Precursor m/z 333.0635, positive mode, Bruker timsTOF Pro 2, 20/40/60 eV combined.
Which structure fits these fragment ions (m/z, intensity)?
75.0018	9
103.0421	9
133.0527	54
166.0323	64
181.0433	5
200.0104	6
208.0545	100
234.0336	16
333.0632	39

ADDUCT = [M+H]+
NEUTRAL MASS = 332.0555
PRECURSOR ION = C12H12F3N4O2S+
FRAGMENTS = 234.0336 C10H8N3O2S+
FORMULA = C12H11F3N4O2S
SMILES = COc1cccc(-c2nsc(NC(=O)NCC(F)(F)F)n2)c1
NAME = 1-[3-(3-methoxyphenyl)-1,2,4-thiadiazol-5-yl]-3-(2,2,2-trifluoroethyl)urea
